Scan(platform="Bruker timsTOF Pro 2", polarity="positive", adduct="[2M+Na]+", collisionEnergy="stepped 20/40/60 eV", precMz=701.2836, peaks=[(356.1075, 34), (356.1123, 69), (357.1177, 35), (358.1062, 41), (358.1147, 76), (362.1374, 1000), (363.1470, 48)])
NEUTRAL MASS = 339.1471
FORMULA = C20H21NO4
